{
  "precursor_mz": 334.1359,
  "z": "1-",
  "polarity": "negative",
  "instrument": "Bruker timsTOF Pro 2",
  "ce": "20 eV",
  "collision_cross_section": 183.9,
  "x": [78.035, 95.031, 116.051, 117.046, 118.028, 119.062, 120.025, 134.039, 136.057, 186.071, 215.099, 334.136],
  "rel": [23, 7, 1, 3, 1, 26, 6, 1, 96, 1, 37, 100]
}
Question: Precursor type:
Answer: [M-H]-
Question: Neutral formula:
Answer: C20H18FN3O
Question: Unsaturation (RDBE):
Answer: 13
Question: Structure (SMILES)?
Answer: c1ccc(C(c2ccc(F)cc2)N(C)C(=O)Nc2ccccc2)cn1
Question: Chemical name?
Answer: 3-[(4-fluorophenyl)(pyridin-3-yl)methyl]-3-methyl-1-phenylurea
